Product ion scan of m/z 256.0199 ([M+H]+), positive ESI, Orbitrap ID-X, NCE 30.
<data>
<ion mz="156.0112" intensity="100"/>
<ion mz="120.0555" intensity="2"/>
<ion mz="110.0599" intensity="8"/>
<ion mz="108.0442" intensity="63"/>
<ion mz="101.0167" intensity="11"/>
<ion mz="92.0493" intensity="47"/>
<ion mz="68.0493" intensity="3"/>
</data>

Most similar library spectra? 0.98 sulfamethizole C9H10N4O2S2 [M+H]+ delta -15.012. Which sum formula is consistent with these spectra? C9H9N3O2S2. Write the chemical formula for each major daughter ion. 156.0112 C6H6NO2S+; 101.0167 C3H5N2S+; 92.0493 C6H6N+. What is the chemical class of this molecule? Benzenoids > Benzene and substituted derivatives > Benzenesulfonamides. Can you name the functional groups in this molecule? aniline nitrogen; sulfonamide; benzene ring; thiazole. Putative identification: sulfathiazole. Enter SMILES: Nc1ccc(S(=O)(=O)Nc2nccs2)cc1.
